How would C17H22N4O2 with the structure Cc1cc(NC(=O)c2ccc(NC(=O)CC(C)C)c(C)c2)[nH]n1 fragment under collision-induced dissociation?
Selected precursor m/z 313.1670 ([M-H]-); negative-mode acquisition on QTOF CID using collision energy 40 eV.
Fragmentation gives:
```
#1 106.0674[7] C7H8N-
#2 122.0354[100] C5H4N3O-
#3 190.1225[7] C12H16NO-
#4 215.1193[5] C13H15N2O-
#5 229.1103[8] C12H13N4O-
#6 251.0951[3] C14H11N4O-
#7 270.1359[3]
#8 313.1665[10] C17H21N4O2-
```
Ion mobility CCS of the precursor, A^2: 196.3
